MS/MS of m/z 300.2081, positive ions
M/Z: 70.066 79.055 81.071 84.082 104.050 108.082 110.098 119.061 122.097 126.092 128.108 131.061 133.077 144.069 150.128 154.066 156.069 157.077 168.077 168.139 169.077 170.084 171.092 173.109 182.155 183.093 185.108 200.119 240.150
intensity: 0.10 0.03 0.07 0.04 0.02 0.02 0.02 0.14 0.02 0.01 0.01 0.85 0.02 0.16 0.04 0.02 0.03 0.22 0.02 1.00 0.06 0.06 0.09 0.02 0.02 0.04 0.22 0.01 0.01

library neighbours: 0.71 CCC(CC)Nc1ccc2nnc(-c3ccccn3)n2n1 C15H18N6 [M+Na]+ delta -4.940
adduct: [M+H]+
neutral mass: 299.1998
candidate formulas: C18H25N3O (+3.5 ppm), C8H23F2N9O (+4.9 ppm), C15H29N3OS (-7.7 ppm), C11H22FN9 (+8.7 ppm); 11 CHNOPSFCl formulas within 10 ppm
formula: C18H25N3O
smiles: C=CCCC(O)CN1CCCC(c2c[nH]c3ncccc23)C1
instrument: Bruker timsTOF Pro 2
collision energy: 40 eV
ccs: 179.2
